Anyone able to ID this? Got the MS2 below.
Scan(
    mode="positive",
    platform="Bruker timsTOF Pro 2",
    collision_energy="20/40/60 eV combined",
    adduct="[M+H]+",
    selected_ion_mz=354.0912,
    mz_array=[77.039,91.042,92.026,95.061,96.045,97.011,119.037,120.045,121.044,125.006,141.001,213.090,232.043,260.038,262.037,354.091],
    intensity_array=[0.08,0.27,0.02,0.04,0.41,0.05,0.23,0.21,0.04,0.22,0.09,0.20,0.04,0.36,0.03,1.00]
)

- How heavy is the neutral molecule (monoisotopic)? 353.0834
- Proposed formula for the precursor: C18H16N3O3S+
- Which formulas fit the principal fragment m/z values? 260.038 C13H10NO3S+, 119.037 C7H5NO+, 91.042 C6H5N+
- Calculated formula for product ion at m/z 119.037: C7H5NO+
- Going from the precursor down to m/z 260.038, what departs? C5H6N2
- Do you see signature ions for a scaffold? 77.039 = phenyl
- Anyone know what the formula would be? C18H15N3O3S
- IHD? 13
- Can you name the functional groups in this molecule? amide, aniline nitrogen, sulfonamide, benzene ring, pyridine
- Can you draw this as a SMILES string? O=C(Nc1ccncc1)c1cccc(NS(=O)(=O)c2ccccc2)c1
- Molecule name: 3-benzenesulfonamido-N-(pyridin-4-yl)benzamide
